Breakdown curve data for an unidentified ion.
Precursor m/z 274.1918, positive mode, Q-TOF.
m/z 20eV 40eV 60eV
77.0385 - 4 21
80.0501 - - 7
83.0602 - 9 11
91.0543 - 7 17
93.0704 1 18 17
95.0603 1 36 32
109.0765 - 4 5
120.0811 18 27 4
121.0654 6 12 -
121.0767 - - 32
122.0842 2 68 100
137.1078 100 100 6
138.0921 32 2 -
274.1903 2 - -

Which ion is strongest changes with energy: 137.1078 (C8H13N2+) at the low end, 122.0842 (C7H10N2+) at the high end.
1. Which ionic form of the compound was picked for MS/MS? [M+H]+
2. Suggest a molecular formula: C16H23N3O
3. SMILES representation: CC(C)(C)c1n[nH]cc1CNCc1ccccc1CO
